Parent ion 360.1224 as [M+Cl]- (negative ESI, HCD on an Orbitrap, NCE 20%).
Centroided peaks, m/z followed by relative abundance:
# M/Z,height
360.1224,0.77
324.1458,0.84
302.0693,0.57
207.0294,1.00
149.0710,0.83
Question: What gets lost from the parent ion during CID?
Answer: ClH (hydrogen chloride) to 324.1458
Question: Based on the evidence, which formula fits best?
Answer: C17H19N5O2
Question: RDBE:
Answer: 11
Question: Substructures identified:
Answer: amide, methoxy, benzene ring, imidazole
Question: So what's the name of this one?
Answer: 3-({IMIDAZO[1,2-A]PYRAZIN-3-YL}AMINO)-N-[(3-METHOXYPHENYL)METHYL]PROPANAMIDE
Question: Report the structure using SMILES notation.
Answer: c1ccc(CNC(=O)CCNc2cnc3cnccn23)cc1OC
